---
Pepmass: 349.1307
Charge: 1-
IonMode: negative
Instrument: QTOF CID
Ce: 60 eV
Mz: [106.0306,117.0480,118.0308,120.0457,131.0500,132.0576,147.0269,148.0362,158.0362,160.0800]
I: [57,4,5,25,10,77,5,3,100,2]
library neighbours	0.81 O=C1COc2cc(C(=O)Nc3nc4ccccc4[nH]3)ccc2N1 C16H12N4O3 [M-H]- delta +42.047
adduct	[M-H]-
formula	C19H18N4O3
precursor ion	C19H17N4O3-
smiles	CCCn1c(NC(=O)c2ccc3c(c2)OCC(=O)N3)nc2ccccc21
